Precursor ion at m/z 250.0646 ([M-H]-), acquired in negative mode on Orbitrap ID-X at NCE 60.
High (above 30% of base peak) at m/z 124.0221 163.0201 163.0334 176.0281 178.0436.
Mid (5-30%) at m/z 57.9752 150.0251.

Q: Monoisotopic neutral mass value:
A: 251.0728
Q: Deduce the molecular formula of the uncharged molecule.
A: C11H13N3O2S
Q: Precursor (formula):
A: C11H12N3O2S-
Q: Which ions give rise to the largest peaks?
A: 178.0436 C8H8N3S-, 176.0281 C8H6N3S-, 163.0334 C8H7N2S-, 163.0201 C7H5N3S-, 150.0251 C7H6N2S-
Q: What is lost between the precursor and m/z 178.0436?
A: C3H4O2
Q: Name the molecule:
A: 2-(5,6-Dimethyl-thieno[2,3-d]pyrimidin-4-ylamino)-propionic acid
Q: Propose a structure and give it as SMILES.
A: Cc1sc2ncnc(NC(C)C(=O)O)c2c1C
